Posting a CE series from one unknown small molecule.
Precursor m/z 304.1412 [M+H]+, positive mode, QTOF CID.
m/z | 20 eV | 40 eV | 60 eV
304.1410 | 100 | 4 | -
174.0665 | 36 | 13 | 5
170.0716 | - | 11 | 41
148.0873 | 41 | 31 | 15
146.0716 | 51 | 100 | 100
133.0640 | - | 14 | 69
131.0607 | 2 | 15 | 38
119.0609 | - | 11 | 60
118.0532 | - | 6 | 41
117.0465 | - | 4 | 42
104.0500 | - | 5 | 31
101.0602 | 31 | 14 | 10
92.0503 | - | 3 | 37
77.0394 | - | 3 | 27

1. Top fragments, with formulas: 104.0500 C7H6N+; 101.0602 C5H9O2+; 77.0394 C6H5+
2. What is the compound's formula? C14H17N5O3
3. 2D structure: Cc1c(NC(=O)C2OCCOC2C)cccc1-n1cnnn1
